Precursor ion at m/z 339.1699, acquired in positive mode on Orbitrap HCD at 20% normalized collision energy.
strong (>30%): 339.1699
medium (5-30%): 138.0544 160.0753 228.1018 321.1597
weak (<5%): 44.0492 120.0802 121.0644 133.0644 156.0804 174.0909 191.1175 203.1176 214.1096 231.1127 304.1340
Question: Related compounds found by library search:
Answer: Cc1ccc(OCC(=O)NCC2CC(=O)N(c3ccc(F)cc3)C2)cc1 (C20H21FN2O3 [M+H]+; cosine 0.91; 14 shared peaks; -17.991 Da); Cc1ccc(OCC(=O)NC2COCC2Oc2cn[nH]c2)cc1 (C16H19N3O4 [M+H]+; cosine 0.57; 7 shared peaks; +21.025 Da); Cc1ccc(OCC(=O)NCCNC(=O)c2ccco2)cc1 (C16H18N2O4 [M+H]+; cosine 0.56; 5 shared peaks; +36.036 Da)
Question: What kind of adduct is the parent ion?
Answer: [M+H]+
Question: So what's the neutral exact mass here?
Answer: 338.1630
Question: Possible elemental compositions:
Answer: C20H22N2O3 (-1.2 ppm), C13H28ClN4O2P (-3.6 ppm), C20H25ClF2 (+4.0 ppm), C15H25F3N2OS (-4.0 ppm), C13H27FN4OS2 (+4.7 ppm); 22 CHNOPSFCl formulas within 5 ppm
Question: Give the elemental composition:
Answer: C20H22N2O3
Question: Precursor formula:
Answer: C20H23N2O3+
Question: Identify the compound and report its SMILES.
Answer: Cc1ccccc1OCC(=O)NCC1CC(=O)N(c2ccccc2)C1
